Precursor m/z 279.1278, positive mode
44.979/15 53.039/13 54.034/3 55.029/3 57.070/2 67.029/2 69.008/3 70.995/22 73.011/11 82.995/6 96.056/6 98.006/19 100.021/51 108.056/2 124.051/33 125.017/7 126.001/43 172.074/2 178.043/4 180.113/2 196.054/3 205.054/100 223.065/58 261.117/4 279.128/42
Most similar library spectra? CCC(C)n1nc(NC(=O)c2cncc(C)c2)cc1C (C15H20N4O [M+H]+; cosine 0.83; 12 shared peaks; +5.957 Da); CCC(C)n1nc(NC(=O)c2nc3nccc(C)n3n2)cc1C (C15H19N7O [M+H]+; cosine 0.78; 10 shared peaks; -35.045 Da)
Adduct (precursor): [M+H]+
Determine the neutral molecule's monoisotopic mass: 278.1201
Molecular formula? C13H18N4OS
Which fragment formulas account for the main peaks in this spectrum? 223.065 C9H11N4OS+, 205.054 C9H9N4S+, 126.001 C5H4NOS+, 125.017 C5H5N2S+, 124.051 C5H6N3O+, 100.021 C4H6NS+, 98.006 C4H4NS+, 82.995 C4H3S+
Are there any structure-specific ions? 57.070 = butyl cation
Translate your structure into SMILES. CCC(C)n1nc(NC(=O)c2scnc2C)cc1C
Instrument: Orbitrap ID-X, MSn scans merged into one pseudo-MS2
Which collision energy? merged NCE 20/30/40/60
